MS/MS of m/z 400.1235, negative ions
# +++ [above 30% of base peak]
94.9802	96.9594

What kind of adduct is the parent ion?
[M+Cl]-
Neutral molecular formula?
C21H20FN3O2
Instrument:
Orbitrap ID-X
Energy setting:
merged NCE 15/20/60
